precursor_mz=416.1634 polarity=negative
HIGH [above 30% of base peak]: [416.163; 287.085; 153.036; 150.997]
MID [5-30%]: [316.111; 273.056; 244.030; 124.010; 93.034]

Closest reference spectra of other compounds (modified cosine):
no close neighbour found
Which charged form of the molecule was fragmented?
[M-H]-
Formulas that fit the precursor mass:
C21H24FN3O5 (+1.6 ppm), C17H28F4NO4P (+3.5 ppm), C21H27N3O4S (-3.7 ppm); 63 CHNOPSFCl formulas within 5 ppm
Predicted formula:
C21H27N3O4S
Interpreted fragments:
316.111 C16H18N3O2S-; 287.085 C15H15N2O2S-; 244.030 C12H8N2O2S-; 153.036 C6H7N3S-; 150.997 C6H3N2OS-
Which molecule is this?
autogramin-2
SMILES:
CC(C)Oc1ccc(C(=O)Nc2nc3c(s2)CN(C(=O)OC(C)(C)C)CC3)cc1
Instrument:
Orbitrap ID-X
Collision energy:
merged NCE 20/45/60
